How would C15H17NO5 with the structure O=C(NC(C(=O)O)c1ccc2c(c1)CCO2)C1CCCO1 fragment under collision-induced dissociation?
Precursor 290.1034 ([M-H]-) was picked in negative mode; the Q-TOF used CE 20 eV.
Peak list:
190.0888/2% [C11H12NO2-] 216.1024/15% [C13H14NO2-] 218.0821/58% [C12H12NO3-] 246.1135/100% [C14H16NO3-]
Ion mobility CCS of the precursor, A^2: 174.8
